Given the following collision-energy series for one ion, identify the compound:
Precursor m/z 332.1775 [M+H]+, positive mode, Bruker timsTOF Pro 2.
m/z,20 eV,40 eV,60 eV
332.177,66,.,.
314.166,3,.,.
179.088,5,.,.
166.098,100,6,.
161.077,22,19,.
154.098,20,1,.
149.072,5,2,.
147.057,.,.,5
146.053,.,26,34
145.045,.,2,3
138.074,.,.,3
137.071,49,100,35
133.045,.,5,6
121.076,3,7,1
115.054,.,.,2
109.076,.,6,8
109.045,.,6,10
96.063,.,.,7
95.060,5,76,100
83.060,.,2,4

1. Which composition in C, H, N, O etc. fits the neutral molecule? C18H22FN3O2
2. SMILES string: Cn1nccc1CCC(=O)NCC1CCOC1c1ccc(F)cc1
